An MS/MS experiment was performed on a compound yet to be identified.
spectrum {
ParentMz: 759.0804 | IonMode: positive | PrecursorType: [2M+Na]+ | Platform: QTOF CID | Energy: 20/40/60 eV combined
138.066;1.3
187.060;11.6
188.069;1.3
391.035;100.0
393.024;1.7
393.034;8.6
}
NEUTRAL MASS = 368.0458
FORMULA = C13H13ClN6O3S
GROUPS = sulfonamide, benzene ring, aryl chloride
SMILES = Cc1nc(Cn2nnc(NS(=O)(=O)c3ccc(Cl)cc3)c2C)no1
